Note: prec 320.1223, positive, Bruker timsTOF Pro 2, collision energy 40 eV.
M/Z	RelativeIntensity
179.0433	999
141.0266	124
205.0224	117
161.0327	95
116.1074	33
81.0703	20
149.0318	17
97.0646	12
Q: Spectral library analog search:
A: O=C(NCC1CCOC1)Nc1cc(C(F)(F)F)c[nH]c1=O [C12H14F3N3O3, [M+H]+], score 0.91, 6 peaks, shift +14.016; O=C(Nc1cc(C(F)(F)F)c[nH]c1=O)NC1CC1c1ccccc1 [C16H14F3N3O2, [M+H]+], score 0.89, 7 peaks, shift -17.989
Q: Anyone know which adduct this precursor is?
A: [M+H]+
Q: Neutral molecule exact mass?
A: 319.1144
Q: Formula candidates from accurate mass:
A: C15H20ClF2NO2 (-0.1 ppm), C16H18FN3OS (-1.4 ppm), C13H16F3N3O3 (+2.0 ppm), C8H17ClF3N7O (+4.7 ppm); 48 CHNOPSFCl formulas within 10 ppm
Q: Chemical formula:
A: C13H16F3N3O3
Q: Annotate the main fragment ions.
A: 205.0224 C7H4F3N2O2+, 179.0433 C6H6F3N2O+, 161.0327 C6H4F3N2+
Q: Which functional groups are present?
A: urea; pyridine; trifluoromethyl
Q: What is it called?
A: 1-[(oxan-3-yl)methyl]-3-[2-oxo-5-(trifluoromethyl)-1,2-dihydropyridin-3-yl]urea
Q: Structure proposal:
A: O=C(NCC1CCCOC1)Nc1cc(C(F)(F)F)c[nH]c1=O
